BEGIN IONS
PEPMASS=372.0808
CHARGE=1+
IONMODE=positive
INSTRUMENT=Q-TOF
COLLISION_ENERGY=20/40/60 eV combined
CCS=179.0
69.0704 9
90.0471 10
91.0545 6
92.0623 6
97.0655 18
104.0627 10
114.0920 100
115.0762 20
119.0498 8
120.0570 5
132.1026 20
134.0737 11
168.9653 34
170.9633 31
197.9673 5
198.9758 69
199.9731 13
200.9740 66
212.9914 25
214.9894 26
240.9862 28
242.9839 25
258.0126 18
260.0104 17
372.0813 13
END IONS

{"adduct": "[M+H]+", "formula": "C16H22BrNO4", "groups": "carboxylic acid; amide; methoxy; benzene ring; aryl bromide", "name": "4-[3-(5-bromo-2-methoxyphenyl)propanamido]-4-methylpentanoic acid", "smiles": "COc1ccc(Br)cc1CCC(=O)NC(C)(C)CCC(=O)O"}
